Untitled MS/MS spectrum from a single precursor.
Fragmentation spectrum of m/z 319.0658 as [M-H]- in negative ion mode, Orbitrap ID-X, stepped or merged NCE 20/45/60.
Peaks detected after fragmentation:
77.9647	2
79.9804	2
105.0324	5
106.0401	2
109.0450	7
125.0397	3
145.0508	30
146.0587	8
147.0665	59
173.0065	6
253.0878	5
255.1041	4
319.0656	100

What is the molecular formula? C14H13FN4O2S
Name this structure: 4-FLUORO-3-METHYL-N-{2-METHYL-[1,2,4]TRIAZOLO[1,5-A]PYRIDIN-8-YL}BENZENE-1-SULFONAMIDE
Structure, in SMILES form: Cc1nc2c(NS(=O)(=O)c3ccc(F)c(C)c3)cccn2n1
